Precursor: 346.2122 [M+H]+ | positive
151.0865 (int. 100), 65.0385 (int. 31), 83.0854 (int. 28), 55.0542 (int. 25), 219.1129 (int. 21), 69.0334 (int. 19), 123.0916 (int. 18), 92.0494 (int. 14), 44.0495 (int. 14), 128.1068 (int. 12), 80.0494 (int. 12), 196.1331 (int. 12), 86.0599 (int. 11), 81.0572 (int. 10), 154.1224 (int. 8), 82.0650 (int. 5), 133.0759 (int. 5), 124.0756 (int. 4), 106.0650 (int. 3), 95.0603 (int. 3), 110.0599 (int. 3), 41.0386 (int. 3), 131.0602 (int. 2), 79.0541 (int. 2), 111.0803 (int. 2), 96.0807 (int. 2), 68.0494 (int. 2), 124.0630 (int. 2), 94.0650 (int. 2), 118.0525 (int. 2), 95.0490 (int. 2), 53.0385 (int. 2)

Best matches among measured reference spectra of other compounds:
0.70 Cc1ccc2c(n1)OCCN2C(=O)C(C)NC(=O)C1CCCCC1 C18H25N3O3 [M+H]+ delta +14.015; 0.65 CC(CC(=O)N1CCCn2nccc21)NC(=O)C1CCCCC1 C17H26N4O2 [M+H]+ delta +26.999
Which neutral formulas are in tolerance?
C19H27N3O3 (-0.9 ppm), C10H29FN7O3P (-1.2 ppm), C13H28N7O2P (+2.1 ppm); 15 CHNOPSFCl formulas within 5 ppm
Which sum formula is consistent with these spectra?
C19H27N3O3
Report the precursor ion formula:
C19H28N3O3+
Label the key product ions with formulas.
219.1129 C12H15N2O2+, 151.0865 C8H11N2O+, 83.0854 C6H11+, 65.0385 C5H5+, 55.0542 C4H7+
Structural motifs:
amide; pyridine
Proposed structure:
Cc1cnc2c(c1)N(C(=O)CC(C)NC(=O)C1CCCCC1)CCO2
Instrument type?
Orbitrap ID-X, MSn scans merged into one pseudo-MS2
CE:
NCE 20/30/40/60 merged
